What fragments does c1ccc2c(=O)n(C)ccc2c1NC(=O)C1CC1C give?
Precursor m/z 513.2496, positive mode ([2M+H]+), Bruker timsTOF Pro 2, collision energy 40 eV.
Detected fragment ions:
175.0877 8
201.0660 4
257.1291 100
CCS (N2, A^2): 216.0
